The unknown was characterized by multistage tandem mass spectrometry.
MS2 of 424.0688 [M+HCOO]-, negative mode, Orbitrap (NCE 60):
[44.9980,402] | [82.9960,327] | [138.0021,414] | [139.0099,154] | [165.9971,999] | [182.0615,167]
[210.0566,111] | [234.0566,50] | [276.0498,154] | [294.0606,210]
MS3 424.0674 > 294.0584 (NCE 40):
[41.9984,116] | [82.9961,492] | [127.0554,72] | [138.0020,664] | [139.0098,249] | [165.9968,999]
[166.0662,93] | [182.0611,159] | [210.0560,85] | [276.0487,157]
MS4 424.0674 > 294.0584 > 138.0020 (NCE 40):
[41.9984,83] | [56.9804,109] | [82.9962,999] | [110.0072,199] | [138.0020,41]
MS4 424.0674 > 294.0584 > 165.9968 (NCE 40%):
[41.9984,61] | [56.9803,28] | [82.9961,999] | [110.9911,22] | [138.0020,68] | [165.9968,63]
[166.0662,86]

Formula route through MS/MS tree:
C22H18NO4S2- -(C5H6O2S)-> C17H12NO2S- -(C11H8O)-> C6H4NOS-
C22H18NO4S2- -(C5H6O2S)-> C17H12NO2S- -(C10H8)-> C7H4NO2S-
Q: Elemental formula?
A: C21H17NO2S2
Q: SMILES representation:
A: O=C(NCC(O)(c1ccsc1)c1cccs1)c1cccc2ccccc12
